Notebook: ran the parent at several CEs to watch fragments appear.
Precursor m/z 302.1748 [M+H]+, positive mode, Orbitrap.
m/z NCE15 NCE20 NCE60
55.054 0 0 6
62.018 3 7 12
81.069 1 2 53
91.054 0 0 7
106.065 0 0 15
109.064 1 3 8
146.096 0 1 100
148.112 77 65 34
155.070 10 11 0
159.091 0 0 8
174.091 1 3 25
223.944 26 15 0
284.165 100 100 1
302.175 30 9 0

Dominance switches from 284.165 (C18H22NO2+) to 146.096 (C10H12N+) across the collision energy range.
Fragments: 284.165 C18H22NO2+, 174.091 C11H12NO+, 155.070 C8H11O3+, 148.112 C10H14N+, 146.096 C10H12N+, 106.065 C7H8N+, 81.069 C6H9+
Formula: C18H23NO3
Smiles: O=C(O)C1CCCCC1C(=O)Nc1ccc2c(c1)CCCC2
